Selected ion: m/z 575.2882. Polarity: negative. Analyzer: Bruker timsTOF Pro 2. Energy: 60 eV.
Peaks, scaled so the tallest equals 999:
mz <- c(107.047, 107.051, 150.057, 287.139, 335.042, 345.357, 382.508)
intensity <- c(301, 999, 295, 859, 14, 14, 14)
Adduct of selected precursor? [2M-H]-
Neutral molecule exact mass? 288.1474
Formula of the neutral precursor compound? C16H20N2O3
Any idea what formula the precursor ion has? C32H39N4O6-
What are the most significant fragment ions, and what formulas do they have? 287.139 C16H19N2O3-, 150.057 C8H8NO2-, 107.051 C7H7O-
IHD? 8
Please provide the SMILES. CCc1noc(CC)c1CNC(=O)c1ccc(O)cc1C
